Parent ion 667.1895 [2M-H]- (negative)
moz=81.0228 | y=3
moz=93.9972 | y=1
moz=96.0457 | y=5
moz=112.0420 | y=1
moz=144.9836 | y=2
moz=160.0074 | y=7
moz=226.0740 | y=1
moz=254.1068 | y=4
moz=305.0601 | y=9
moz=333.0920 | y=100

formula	C16H18N2O4S
smiles	CNS(=O)(=O)c1ccc(C(=O)NC2(c3ccccc3)CCC2)o1
instrument	Bruker timsTOF Pro 2
collision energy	stepped 20/40/60 eV
ccs	236.9
